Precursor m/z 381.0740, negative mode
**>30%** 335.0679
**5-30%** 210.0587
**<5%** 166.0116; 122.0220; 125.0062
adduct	[M+HCOO]-
candidate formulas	C13H15F3N2O3S (+0.7 ppm), C14H19F2O3PS (-0.8 ppm), C10H20Cl2F2N4S (+1.2 ppm), C10H16F4N2O4S (-2.7 ppm); 52 CHNOPSFCl formulas within 5 ppm
formula	C13H15F3N2O3S
neutral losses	CH2O2 (formic acid from the adduct) to 335.0679
smiles	O=C(CC(=O)N1CCOC(c2cccs2)C1)NCC(F)(F)F
instrument	Orbitrap ID-X
collision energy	15% (normalized)
